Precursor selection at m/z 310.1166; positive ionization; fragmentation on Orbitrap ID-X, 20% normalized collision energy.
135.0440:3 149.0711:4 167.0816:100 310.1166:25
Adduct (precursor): [M+H]+. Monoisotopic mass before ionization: 309.1089. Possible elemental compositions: C15H14F3N3O (+1.4 ppm), C13H19N5S2 (+3.7 ppm), C12H16ClN7O (-3.8 ppm); 20 CHNOPSFCl formulas within 5 ppm. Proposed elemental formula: C15H14F3N3O. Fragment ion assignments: 149.0711 C8H9N2O+. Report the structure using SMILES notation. O=C(Nc1ccc(C(F)(F)F)cc1)c1cn2c(n1)CCCC2. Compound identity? N-[4-(TRIFLUOROMETHYL)PHENYL]-5H,6H,7H,8H-IMIDAZO[1,2-A]PYRIDINE-2-CARBOXAMIDE.
